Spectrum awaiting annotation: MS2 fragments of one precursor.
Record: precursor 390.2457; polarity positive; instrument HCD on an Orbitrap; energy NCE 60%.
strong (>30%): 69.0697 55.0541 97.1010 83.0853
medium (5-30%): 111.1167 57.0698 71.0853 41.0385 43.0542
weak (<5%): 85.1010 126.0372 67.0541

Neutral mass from [M+H]+: 390.2457 - 1.0073 = 389.2384 Da.
Elemental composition C23H35NO2S (-1.1 ppm, RDBE 7), picked from 16 formulas within 5 ppm.
The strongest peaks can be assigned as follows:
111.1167 C8H15+, loss of C15H21NO2S
97.1010 C7H13+, loss of C16H23NO2S
83.0853 C6H11+, loss of C17H25NO2S
71.0853 C5H11+, loss of C18H25NO2S
69.0697 C5H9+, loss of C18H27NO2S
57.0698 C4H9+, loss of C19H27NO2S; butyl cation
55.0541 C4H7+, loss of C19H29NO2S
Substructures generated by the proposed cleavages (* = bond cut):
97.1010 *CC1(*)CCCCC1
83.0853 *CC(CC)CC
71.0853 *C(CC)CC
69.0697 *C(CC)CC
Likely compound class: Anilides
Output: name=Dalcetrapib; formula=C23H35NO2S; smiles=CCC(CC)CC1(C(=O)Nc2ccccc2SC(=O)C(C)C)CCCCC1
